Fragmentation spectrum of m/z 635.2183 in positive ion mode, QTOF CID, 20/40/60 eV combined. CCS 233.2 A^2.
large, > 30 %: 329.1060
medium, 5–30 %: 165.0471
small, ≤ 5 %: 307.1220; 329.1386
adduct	[2M+Na]+
formula	C14H18N4O2S
